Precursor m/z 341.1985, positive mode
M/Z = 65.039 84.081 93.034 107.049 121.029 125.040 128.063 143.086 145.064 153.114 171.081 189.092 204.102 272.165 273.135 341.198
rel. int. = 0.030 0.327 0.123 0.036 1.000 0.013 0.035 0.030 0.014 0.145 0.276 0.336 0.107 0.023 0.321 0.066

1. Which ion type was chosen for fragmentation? [M+H]+
2. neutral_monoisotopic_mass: 340.1899
3. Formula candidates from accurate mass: C19H24N4O2 (+3.8 ppm), C19H32OS2 (+5.2 ppm), C17H34Cl2O2 (-6.9 ppm); 35 CHNOPSFCl formulas within 10 ppm
4. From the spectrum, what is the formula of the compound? C19H24N4O2
5. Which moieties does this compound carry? amide; benzene ring; piperidine
6. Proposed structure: O=C(c1ccccc1OC1CCCC1)N1CCCC(n2cncn2)C1
7. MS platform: Bruker timsTOF Pro 2
8. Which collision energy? 20/40/60 eV combined
9. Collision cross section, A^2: 179.8
